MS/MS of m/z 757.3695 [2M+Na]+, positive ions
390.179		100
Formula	C21H25N3O3
Instrument	Bruker timsTOF Pro 2
Collision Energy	20 eV
Ccs	260.4
